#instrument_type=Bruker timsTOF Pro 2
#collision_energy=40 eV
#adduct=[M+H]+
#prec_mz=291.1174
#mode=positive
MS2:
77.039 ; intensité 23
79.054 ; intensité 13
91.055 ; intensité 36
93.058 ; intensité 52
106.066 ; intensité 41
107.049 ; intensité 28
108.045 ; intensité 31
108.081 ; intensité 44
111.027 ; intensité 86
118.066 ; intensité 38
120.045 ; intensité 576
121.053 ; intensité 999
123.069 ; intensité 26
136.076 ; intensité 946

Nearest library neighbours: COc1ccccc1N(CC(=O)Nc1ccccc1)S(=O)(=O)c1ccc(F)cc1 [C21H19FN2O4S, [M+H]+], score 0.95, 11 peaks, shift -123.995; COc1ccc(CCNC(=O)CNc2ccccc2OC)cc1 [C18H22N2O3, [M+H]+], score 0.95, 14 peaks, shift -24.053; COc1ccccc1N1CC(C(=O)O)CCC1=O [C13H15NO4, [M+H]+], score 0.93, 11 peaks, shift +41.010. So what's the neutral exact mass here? 290.1089. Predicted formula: C15H18N2O2S. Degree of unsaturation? 8. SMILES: COc1ccccc1NCC(=O)NCCc1cccs1.
